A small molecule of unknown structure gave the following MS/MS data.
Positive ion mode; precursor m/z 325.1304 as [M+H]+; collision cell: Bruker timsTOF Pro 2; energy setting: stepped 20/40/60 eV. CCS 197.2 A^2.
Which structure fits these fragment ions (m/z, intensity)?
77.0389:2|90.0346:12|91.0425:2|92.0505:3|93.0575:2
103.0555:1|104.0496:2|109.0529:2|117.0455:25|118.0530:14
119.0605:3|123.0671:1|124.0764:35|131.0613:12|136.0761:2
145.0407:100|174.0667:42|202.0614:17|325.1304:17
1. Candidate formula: C17H16N4O3
2. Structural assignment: COc1cccc(NC(=O)CNC(=O)c2ccc3[nH]ncc3c2)c1
